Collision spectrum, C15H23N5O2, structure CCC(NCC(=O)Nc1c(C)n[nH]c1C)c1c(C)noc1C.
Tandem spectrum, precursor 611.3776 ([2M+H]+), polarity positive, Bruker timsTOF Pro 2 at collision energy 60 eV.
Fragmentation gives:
81.0693	84
96.0814	433
112.0887	366
124.0853	111
138.0910	999
152.0811	60
169.1099	839
170.1034	56
Collision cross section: 238.6
